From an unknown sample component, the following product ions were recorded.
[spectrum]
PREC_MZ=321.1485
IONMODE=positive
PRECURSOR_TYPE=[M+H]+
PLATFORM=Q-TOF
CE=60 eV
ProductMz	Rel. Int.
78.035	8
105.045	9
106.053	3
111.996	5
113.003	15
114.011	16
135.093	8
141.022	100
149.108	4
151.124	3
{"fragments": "151.124 C9H15N2+, 149.108 C9H13N2+, 141.022 C6H6ClN2+, 135.093 C8H11N2+, 114.011 C5H5ClN+, 111.996 C5H3ClN+, 105.045 C6H5N2+, 78.035 C5H4N+", "formula": "C16H21ClN4O", "rdbe": "8", "smiles": "Cc1nn(C)c(C)c1C1OCCC1CNc1ccncc1Cl", "name": "3-chloro-N-{[(2S,3R)-2-(1,3,5-trimethyl-1H-pyrazol-4-yl)oxolan-3-yl]methyl}pyridin-4-amine"}
